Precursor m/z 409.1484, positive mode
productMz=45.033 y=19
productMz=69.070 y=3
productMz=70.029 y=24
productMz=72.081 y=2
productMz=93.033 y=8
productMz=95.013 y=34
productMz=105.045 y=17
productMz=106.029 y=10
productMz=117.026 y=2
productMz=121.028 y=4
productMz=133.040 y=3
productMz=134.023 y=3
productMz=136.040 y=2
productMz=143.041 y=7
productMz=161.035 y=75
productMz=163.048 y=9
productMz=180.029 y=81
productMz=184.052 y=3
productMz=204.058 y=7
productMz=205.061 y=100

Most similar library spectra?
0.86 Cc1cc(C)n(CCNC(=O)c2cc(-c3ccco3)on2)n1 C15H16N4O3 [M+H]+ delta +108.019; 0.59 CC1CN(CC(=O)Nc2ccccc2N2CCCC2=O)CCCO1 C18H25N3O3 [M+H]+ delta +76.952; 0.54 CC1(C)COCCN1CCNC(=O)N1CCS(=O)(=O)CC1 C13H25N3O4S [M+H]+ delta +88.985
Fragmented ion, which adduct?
[M+H]+
Possible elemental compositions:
C26H26Cl2 (-0.1 ppm), C19H19F3N4O3 (+0.5 ppm), C17H16N10O3 (+1.1 ppm), C13H29FN2O7S2 (+2.7 ppm), C12H30FN4O4PS2 (-4.6 ppm); 89 CHNOPSFCl formulas within 5 ppm
From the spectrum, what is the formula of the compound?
C19H19F3N4O3
Exercise: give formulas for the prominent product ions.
205.061 C10H9N2O3+; 163.048 C6H6F3N2+; 161.035 C8H5N2O2+; 106.029 C6H4NO+; 70.029 C3H4NO+
Top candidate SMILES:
O=C(c1cc(-c2ccco2)on1)N(CCn1ccc(C(F)(F)F)n1)C1CCCC1
Instrument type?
Orbitrap ID-X
Energy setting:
NCE 60
